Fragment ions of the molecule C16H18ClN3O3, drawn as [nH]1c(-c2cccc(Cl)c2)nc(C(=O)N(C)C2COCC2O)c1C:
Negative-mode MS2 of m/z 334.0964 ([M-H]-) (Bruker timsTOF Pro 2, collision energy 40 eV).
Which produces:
# s >30%
274.0749 191.0378 190.0297
# m 5-30%
248.0593 316.0860 230.0491 218.0248 334.0957 286.0748 217.0527 229.0539 288.0908 219.0321
# w <5%
216.0338 314.0712 304.0852
CCS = 179.6
